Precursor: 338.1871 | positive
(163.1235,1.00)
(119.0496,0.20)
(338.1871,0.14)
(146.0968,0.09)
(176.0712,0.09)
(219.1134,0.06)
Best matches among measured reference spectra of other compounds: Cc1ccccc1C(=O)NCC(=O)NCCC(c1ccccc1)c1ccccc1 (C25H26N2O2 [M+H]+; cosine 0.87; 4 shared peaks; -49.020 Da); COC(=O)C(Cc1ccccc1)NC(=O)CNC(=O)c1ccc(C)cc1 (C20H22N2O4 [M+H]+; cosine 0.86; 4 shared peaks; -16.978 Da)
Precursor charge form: [M+H]+
Molecular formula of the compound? C20H23N3O2
Functional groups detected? amide; aniline nitrogen; benzene ring
Which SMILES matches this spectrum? Cc1ccccc1C(=O)NCC(=O)N1CCN(C)c2ccccc2C1
Best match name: 2-methyl-N-[2-(1-methyl-2,3,4,5-tetrahydro-1H-1,4-benzodiazepin-4-yl)-2-oxoethyl]benzamide
Which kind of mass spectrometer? Bruker timsTOF Pro 2
Collision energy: 20 eV
Collision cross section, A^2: 178.7
